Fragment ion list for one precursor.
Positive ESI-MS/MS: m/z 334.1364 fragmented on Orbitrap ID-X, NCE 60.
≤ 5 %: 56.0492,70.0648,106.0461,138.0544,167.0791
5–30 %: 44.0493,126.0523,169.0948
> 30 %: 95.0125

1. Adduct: [M+H]+
2. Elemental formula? C14H18F3N3O3
3. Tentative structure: C(=O)(C(C)NC(=O)c1ccoc1)N1CCN(CC(F)(F)F)CC1
